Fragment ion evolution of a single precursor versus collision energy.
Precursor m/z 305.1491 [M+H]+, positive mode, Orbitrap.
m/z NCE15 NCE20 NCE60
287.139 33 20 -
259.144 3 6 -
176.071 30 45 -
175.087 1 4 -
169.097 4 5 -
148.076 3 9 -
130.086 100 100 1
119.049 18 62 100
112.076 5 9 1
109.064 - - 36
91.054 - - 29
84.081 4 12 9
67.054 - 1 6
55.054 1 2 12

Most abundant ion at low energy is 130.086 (C6H12NO2+); at high energy it is 119.049 (C8H7O+).
- Interpreted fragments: 287.139 C16H19N2O3+, 176.071 C10H10NO2+, 130.086 C6H12NO2+, 119.049 C8H7O+, 109.064 C7H9O+, 91.054 C7H7+, 84.081 C5H10N+, 55.054 C4H7+
- What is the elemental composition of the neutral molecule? C16H20N2O4
- Top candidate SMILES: Cc1cccc(C(=O)NCC(=O)NCC2(C(=O)O)CCC2)c1
